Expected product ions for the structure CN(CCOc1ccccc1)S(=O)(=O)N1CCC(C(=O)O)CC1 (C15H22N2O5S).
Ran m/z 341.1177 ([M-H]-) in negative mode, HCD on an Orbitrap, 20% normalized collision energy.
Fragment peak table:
strong (>30%): 93.0340 [C6H5O-] 341.1171 [C15H21N2O5S-]
medium (5-30%): 190.0173 [C6H8NO4S-]
weak (<5%): 247.0751 [C9H15N2O4S-]
